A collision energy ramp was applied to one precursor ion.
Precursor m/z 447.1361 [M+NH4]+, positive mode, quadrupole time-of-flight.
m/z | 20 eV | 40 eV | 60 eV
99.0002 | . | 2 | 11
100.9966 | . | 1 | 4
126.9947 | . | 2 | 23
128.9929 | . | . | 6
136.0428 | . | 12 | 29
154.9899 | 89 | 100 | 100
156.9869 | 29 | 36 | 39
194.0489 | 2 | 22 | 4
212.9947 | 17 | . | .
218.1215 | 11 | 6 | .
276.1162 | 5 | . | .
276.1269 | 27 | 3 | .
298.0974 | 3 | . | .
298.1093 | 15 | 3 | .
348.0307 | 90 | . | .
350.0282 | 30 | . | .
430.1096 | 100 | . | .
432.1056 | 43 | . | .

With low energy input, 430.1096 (C19H25ClNO6S+) is the prominent product ion; with high energy input, 154.9899 (C7H4ClO2+) is.
FRAGMENTS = 430.1096 C19H25ClNO6S+; 348.0307 C13H15ClNO6S+; 276.1269 C12H22NO4S+; 218.1215 C10H20NO2S+; 212.9947 C9H6ClO4+; 194.0489 C6H12NO4S+; 154.9899 C7H4ClO2+; 136.0428 C4H10NO2S+
FORMULA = C19H24ClNO6S
SMILES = O=C(OCC(=O)N(C1CCCCC1)C1CCS(=O)(=O)C1)c1cc(Cl)ccc1O
NAME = [cyclohexyl(1,1-dioxo-1lambda6-thiolan-3-yl)carbamoyl]methyl 5-chloro-2-hydroxybenzoate
